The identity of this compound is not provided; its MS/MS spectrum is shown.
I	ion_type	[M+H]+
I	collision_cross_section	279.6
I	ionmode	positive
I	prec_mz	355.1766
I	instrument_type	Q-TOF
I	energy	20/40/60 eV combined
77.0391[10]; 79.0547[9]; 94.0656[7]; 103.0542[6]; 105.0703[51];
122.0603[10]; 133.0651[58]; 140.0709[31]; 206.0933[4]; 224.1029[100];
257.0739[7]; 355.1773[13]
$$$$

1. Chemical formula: C19H22N4O3
2. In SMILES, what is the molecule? Cc1noc(C2CC(=O)N(C3CN(C(=O)c4cccc(C)c4C)C3)C2)n1
3. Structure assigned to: 1-[1-(2,3-dimethylbenzoyl)azetidin-3-yl]-4-(3-methyl-1,2,4-oxadiazol-5-yl)pyrrolidin-2-one
